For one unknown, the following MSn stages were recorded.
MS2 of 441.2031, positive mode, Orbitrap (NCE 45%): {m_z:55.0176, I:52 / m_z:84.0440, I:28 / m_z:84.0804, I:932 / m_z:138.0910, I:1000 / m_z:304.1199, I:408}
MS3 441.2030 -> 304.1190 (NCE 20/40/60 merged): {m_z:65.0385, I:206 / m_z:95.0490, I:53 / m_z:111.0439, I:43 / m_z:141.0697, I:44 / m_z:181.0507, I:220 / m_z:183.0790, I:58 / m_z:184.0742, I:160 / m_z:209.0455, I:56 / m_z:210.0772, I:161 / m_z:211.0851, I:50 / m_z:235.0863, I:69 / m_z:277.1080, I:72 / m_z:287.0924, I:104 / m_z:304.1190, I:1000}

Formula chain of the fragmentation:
C25H25N6O2+ -(C8H11NO)-> C17H14N5O+
{"adduct": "[M+H]+", "formula": "C25H24N6O2", "class": "Benzene and substituted derivatives / Diphenylethers", "smiles": "C=CC(=O)N1CCCC(n2nc(-c3ccc(Oc4ccccc4)cc3)c3c(N)ncnc32)C1", "name": "Ibrutinib"}
